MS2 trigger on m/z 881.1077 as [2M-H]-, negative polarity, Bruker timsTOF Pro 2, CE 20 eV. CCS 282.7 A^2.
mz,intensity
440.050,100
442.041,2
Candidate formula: C19H15N5O4S2
